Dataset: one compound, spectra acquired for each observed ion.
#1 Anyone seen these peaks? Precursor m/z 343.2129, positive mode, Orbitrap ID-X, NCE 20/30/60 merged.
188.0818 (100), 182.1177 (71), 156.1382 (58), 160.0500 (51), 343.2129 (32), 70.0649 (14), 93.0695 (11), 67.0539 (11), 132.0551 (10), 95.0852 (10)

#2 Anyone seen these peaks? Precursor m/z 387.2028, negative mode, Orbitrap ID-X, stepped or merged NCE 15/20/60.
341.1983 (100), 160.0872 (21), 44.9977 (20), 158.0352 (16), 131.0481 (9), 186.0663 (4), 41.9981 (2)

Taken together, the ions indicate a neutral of 342.2056 from 343.2129 as [M+H]+; 342.2046 from 387.2028 as [M+HCOO]-.
{"formula": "C19H26N4O2", "fragments": "from the [M+HCOO]- precursor, 341.1983 C19H25N4O2-; 186.0663 C10H8N3O-; 160.0872 C9H10N3-; 158.0352 C8H4N3O-; 131.0481 C7H5N3-", "smiles": "CCn1ncc2ccc(NC(=O)N3CCCC3C3CCOCC3)cc21"}
